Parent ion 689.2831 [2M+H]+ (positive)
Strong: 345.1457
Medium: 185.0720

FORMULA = C19H16N6O
FRAGMENTS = 345.1457 C19H17N6O+; 185.0720 C11H9N2O+
SMILES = Cc1c(C(=O)Nc2cccc(-c3nnc[nH]3)c2)cnn1-c1ccccc1
NAME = 5-methyl-1-phenyl-N-[3-(4H-1,2,4-triazol-3-yl)phenyl]-1H-pyrazole-4-carboxamide
INSTRUMENT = Bruker timsTOF Pro 2
COLLISION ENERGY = stepped 20/40/60 eV
CCS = 263.3
